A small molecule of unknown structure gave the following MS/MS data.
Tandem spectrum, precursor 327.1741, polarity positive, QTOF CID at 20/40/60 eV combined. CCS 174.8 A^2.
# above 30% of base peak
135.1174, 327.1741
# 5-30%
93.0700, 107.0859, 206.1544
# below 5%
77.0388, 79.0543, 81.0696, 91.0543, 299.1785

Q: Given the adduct [M+H]+, what is the neutral mass? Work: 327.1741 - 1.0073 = 326.1668 Da.
Candidate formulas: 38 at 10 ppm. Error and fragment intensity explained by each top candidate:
C14H20F2N6O +0.5 ppm, 100%
C16H26N2O3S +1.3 ppm, 100%
C17H19FN6 +4.0 ppm, 98%
C16H23FN2O4 +8.1 ppm, 100%
C12H22N8OS +9.5 ppm, 100%
Fragment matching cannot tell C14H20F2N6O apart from C16H26N2O3S; the correct formula is C16H26N2O3S (+1.3 ppm, RDBE 5).
The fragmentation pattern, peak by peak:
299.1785 C15H27N2O2S+, loss of carbon monoxide (CO)
206.1544 C13H20NO+, loss of C3H7NO2S
135.1174 C10H15+, loss of C6H12N2O3S
107.0859 C8H11+, loss of C8H16N2O3S
93.0700 C7H9+, loss of C9H18N2O3S
79.0543 C6H7+, loss of C10H20N2O3S
These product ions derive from O=C(NCCN1CCCS1(=O)=O)C12CC3CC(CC(C3)C1)C2, molecular formula C16H26N2O3S.
